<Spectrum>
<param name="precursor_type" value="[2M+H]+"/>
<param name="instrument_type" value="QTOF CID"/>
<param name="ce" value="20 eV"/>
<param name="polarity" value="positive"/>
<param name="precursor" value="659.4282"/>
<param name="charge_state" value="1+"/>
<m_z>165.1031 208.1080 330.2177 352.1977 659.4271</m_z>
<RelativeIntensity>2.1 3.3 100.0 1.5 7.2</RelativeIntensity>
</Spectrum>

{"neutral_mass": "329.2103", "precursor_ion": "C38H55N6O4+", "formula": "C19H27N3O2", "rdbe": "8", "name": "N-[3-({[(1-{bicyclo[2.2.1]heptan-2-yl}ethyl)carbamoyl]amino}methyl)phenyl]acetamide", "smiles": "CC(=O)Nc1cccc(CNC(=O)NC(C)C2CC3CCC2C3)c1"}
